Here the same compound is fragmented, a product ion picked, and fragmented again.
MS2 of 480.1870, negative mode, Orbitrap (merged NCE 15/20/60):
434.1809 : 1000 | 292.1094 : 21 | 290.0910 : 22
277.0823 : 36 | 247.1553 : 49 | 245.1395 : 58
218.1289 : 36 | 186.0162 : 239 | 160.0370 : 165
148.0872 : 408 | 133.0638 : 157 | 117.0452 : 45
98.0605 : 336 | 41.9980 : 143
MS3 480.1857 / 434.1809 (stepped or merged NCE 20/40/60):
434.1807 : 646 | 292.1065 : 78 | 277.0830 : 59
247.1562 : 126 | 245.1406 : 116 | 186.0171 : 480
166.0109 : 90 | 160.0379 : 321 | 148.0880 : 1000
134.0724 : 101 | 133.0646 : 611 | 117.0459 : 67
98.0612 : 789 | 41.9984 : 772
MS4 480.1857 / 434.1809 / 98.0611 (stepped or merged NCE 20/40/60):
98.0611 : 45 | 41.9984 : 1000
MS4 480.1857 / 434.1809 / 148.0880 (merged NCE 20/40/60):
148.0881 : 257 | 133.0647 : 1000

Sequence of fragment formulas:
C22H25F3N5O4-, minus CH2O2 gives C21H23F3N5O2-, minus C16H15F3N4O gives C5H8NO-
C22H25F3N5O4-, minus CH2O2 gives C21H23F3N5O2-, minus C13H13F3N2O2 gives C8H10N3-
adduct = [M+HCOO]-
formula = C21H24F3N5O2
smiles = Cn1c(CNC(=O)C2CCC2)nc2c1CN(C(=O)Nc1ccc(C(F)(F)F)cc1)CC2
